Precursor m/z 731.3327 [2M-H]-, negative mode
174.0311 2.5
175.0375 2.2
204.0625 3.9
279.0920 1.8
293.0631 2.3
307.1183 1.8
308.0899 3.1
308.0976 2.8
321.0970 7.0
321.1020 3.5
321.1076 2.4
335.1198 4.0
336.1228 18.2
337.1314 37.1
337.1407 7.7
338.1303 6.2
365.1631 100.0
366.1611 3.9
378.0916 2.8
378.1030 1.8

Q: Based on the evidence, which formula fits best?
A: C20H22N4O3
Q: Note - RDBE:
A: 12
Q: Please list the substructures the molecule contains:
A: amide; methoxy; benzene ring; pyridine
Q: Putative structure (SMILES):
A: CCOc1ccc(C(=O)Nc2ccc3nnc(C4CCC4)n3c2)cc1OC
Q: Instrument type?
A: Bruker timsTOF Pro 2
Q: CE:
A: 60 eV
Q: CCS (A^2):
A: 272.6
